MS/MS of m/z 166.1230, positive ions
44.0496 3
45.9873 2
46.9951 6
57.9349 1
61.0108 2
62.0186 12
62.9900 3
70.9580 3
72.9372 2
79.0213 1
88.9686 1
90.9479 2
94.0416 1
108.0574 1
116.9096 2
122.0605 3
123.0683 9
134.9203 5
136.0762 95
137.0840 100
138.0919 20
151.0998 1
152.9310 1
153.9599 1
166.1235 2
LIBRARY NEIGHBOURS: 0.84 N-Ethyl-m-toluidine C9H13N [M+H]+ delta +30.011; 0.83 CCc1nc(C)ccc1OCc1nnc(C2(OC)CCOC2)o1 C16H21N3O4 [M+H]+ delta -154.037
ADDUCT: [M]+
FORMULA: C10H16NO+
PRECURSOR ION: C10H16NO+
FRAGMENTS: 138.0919 C8H12NO+, 137.0840 C8H11NO+, 136.0762 C8H10NO+, 123.0683 C7H9NO+, 44.0496 C2H6N+
NEUTRAL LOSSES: C2H4 (ethylene) to 138.0919
CLASS: Aniline and substituted anilines
GROUPS: phenol; quaternary ammonium; benzene ring
NAME: edrophonium
SMILES: CC[N+](C)(C)c1cccc(O)c1
INSTRUMENT: Orbitrap ID-X
COLLISION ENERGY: NCE 45
